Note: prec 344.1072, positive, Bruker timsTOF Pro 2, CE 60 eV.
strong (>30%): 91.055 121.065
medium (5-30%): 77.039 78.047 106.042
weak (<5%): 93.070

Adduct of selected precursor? [M+H]+. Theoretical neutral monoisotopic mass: 343.0991. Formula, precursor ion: C17H18N3O3S+. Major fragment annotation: 121.065 C8H9O+, 91.055 C7H7+, 77.039 C6H5+. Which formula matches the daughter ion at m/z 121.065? C8H9O+. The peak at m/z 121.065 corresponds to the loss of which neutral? C9H9N3O2S. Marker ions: 91.055 = benzyl/tropylium; 77.039 = phenyl. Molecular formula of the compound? C17H17N3O3S. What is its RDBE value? 11. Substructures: sulfone; methoxy; benzene ring; pyrimidine. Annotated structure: COc1cccc(CNc2ncnc3ccc(S(C)(=O)=O)cc23)c1.
